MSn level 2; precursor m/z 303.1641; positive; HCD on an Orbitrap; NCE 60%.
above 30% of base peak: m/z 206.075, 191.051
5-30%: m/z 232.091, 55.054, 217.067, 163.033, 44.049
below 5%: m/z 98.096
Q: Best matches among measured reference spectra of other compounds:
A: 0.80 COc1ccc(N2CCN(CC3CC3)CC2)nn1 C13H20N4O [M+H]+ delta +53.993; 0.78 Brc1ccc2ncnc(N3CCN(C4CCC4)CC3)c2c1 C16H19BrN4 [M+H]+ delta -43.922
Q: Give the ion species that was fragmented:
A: [M+H]+
Q: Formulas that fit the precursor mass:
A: C17H28Cl2 (+0.1 ppm), C10H21F3N4O3 (+0.8 ppm), C16H22N4S (+1.0 ppm), C13H23FN4OS (-2.8 ppm); 9 CHNOPSFCl formulas within 5 ppm
Q: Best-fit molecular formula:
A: C16H22N4S
Q: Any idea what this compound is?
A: 1-cyclobutyl-4-{6-ethylthieno[2,3-d]pyrimidin-4-yl}piperazine
Q: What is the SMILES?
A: C1CN(c2ncnc3sc(CC)cc23)CCN1C1CCC1
